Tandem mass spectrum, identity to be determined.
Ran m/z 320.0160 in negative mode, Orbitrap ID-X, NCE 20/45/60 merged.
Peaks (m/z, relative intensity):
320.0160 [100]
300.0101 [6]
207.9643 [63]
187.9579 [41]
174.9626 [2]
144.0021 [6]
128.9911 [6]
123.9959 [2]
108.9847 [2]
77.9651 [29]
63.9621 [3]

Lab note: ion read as [M-H]-, so M = 320.0160 + 1.0073 = 321.0233 Da.
Mass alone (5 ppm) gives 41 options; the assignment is C12H13ClFNO4S, error -1.6 ppm, RDBE 6.
Peak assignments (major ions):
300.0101 C12H11ClNO4S-, loss of hydrogen fluoride (FH)
207.9643 C6H4ClFNO2S-, loss of C6H8O2
187.9579 C6H3ClNO2S-, loss of C6H9FO2
128.9911 C6H3ClF-, loss of C6H9NO4S
77.9651 NO2S-, loss of C12H12ClFO2
63.9621 O2S-, loss of C12H12ClFNO2
It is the C12H13ClFNO4S compound drawn as O=S(=O)(NC1CCC(C(=O)O)C1)c1ccc(Cl)cc1F.
WARNING: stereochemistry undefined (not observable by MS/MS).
